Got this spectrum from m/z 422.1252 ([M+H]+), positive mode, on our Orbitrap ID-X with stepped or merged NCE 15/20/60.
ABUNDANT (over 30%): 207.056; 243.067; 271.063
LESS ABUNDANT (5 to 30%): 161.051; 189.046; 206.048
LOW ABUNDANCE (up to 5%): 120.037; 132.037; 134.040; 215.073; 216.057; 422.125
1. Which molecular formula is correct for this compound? C21H16FN5O4
2. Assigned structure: C(C(=O)Nc1ccc2c(c1)OCCO2)n1ncn2nc(-c3ccc(F)cc3)cc2c1=O
